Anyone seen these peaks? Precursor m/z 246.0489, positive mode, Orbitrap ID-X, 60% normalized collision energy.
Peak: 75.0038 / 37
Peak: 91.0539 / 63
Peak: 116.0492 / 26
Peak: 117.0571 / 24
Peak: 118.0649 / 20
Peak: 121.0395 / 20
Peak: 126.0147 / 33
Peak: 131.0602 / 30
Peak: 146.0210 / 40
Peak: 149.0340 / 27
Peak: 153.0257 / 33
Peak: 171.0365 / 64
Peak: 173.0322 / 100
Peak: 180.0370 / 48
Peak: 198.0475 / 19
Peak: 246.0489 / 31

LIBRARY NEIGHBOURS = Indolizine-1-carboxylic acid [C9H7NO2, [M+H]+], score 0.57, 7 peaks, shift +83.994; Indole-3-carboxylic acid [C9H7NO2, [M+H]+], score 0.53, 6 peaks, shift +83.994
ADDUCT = [M+H]+
NEUTRAL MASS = 245.0412
FORMULA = C9H6F3N3O2
SMILES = Cc1cc(C(F)(F)F)n2nc(C(=O)O)cc2n1
